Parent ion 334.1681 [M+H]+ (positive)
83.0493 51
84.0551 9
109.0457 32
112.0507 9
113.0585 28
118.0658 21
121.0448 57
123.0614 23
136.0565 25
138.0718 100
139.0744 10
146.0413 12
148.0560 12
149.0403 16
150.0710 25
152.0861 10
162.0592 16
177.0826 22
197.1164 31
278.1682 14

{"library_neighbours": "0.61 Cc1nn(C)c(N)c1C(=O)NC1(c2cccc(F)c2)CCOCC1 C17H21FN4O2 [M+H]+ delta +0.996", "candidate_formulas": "C16H20FN5O2 (+2.2 ppm), C11H21ClFN9 (+4.7 ppm), C19H27NS2 (+7.0 ppm); 37 CHNOPSFCl formulas within 10 ppm", "formula": "C16H20FN5O2", "smiles": "Cc1nnnn1C(Cc1cccc(F)c1)C(=O)NCC1CCOC1", "instrument": "Bruker timsTOF Pro 2", "collision_energy": "40 eV", "ccs": "178.4"}
